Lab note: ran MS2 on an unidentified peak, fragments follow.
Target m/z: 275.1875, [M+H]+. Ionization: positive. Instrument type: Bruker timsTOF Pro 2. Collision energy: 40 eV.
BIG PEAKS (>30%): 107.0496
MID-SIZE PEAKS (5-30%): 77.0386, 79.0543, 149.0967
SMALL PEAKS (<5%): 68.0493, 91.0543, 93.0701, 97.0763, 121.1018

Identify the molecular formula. C15H22N4O. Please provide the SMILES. CC(C)Oc1cccc(CN(C)Cc2cn(C)nn2)c1.
